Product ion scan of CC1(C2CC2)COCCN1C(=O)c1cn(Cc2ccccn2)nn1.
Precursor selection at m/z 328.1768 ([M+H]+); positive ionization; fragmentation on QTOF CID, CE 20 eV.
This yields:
m/z;int;Annotation
107.062;4;
131.060;9;
131.086;2;
133.085;2;
159.020;2;
159.055;16;
175.088;2;
187.057;3;
202.099;3;C11H12N3O+
230.105;100;C11H12N5O+
328.177;60;C17H22N5O2+
CCS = 171.1
